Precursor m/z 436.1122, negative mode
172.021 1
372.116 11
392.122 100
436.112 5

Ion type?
[M-H]-
Elemental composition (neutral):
C22H22ClF2NO4
State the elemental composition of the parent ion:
C22H21ClF2NO4-
Main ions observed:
392.122 C21H21ClF2NO2-; 372.116 C21H20ClFNO2-
What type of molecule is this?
Benzenoids > Benzene and substituted derivatives > Anilides
Does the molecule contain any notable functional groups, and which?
carboxylic acid; amide; phenol; benzene ring; aryl fluoride; aryl chloride
Structure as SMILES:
CC1(C)CCC(C)(C)c2c1cc(C(=O)Nc1cc(F)c(C(=O)O)c(F)c1)c(O)c2Cl
MS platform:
Orbitrap ID-X
CE:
30% (normalized)
